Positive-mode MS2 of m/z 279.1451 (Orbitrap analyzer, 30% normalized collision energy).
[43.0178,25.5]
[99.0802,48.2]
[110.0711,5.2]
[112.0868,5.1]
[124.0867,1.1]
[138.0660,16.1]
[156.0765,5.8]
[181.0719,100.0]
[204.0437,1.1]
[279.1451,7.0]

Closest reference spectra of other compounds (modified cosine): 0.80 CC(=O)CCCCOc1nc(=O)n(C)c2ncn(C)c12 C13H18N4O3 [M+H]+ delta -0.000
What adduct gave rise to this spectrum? [M+H]+
What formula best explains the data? C13H18N4O3
MS2 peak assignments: 181.0719 C7H9N4O2+; 99.0802 C6H11O+; 43.0178 C2H3O+
Any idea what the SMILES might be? CC(=O)CCCCn1c(=O)c2c(ncn2C)n(C)c1=O
Name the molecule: pentoxifylline
